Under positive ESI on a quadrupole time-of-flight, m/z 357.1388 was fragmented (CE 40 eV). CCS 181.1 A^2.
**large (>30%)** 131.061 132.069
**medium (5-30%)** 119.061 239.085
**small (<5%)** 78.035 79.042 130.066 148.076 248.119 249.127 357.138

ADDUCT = [M+H]+
NEUTRAL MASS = 356.1307
FORMULA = C18H20N4O2S
FRAGMENTS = 248.119 C16H14N3+, 239.085 C11H15N2O2S+, 132.069 C8H8N2+, 131.061 C8H7N2+, 119.061 C7H7N2+
SMILES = N1(Cc2cnc3ccccn23)CCc2ccc(S(=O)(=O)N(C)C)cc21
